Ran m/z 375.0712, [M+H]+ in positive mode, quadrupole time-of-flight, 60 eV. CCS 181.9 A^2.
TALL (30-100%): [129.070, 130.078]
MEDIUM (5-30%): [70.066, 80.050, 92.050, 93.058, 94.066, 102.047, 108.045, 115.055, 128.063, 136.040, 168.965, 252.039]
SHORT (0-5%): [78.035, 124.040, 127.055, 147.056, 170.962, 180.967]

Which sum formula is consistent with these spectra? C18H19BrN2O2
Precursor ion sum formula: C18H20BrN2O2+
Structure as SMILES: O=C(O)c1cccnc1CN1CCC(c2ccccc2Br)CC1
